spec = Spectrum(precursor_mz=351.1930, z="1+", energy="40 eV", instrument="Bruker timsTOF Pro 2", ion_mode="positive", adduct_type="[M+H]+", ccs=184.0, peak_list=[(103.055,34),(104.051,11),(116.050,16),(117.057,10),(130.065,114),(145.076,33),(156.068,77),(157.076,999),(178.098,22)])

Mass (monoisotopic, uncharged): 350.1855. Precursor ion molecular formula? C19H23N6O+. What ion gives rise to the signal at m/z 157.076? C10H9N2+. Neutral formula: C19H22N6O. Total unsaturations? 12. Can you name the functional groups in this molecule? lactam; secondary amine; benzene ring; imidazole; pyrazole. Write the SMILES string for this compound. Cn1nccc1C1NC(=O)CCC1NCc1nccn1-c1ccccc1. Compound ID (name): (5R,6R)-6-(1-methyl-1H-pyrazol-5-yl)-5-{[(1-phenyl-1H-imidazol-2-yl)methyl]amino}piperidin-2-one.
